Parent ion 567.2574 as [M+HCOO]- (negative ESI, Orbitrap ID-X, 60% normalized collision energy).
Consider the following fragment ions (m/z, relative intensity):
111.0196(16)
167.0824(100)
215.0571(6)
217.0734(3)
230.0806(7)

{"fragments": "217.0734 C10H9N4O2-; 215.0571 C10H7N4O2-; 167.0824 C8H11N2O2-", "formula": "C27H34N6O5", "rdbe": "14", "groups": "amide, methoxy, carbamate, benzene ring, piperazine, pyrimidine", "smiles": "COc1cc2nc(N3CCN(C(=O)OCc4ccccc4)C(C(=O)NC(C)(C)C)C3)nc(N)c2cc1OC"}
